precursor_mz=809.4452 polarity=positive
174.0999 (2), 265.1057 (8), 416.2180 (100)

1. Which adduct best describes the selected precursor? [2M+Na]+
2. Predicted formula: C21H27N7O
3. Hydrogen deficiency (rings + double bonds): 12
4. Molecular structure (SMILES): CC(C)(C)c1cc(NC(=O)N2CCCC2Cn2ccnc2)n(-c2ccccn2)n1
5. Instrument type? Bruker timsTOF Pro 2
6. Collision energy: stepped 20/40/60 eV
7. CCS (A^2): 280.0
